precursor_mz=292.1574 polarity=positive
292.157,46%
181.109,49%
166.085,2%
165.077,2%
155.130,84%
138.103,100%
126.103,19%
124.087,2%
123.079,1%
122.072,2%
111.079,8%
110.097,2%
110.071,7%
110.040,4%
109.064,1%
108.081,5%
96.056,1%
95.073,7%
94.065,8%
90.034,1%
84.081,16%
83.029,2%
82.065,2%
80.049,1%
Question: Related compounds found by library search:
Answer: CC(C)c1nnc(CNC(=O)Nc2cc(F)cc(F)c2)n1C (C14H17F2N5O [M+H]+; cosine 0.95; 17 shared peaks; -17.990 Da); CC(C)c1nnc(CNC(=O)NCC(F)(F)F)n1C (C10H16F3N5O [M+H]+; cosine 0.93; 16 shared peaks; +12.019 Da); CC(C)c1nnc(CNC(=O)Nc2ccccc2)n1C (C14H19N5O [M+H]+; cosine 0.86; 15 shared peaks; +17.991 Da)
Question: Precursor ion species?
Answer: [M+H]+
Question: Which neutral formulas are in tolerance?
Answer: C14H18FN5O (+2.0 ppm), C12H23FN3O2P (-3.7 ppm), C14H21N5S (-5.6 ppm); 16 CHNOPSFCl formulas within 10 ppm
Question: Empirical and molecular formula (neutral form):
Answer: C14H18FN5O
Question: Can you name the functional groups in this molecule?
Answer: urea, benzene ring, aryl fluoride
Question: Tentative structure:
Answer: CC(C)c1nnc(CNC(=O)Nc2ccccc2F)n1C
Question: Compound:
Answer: 1-(2-fluorophenyl)-3-{[4-methyl-5-(propan-2-yl)-4H-1,2,4-triazol-3-yl]methyl}urea
Question: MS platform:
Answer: Bruker timsTOF Pro 2
Question: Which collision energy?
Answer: 20/40/60 eV combined
Question: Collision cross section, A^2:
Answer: 170.1
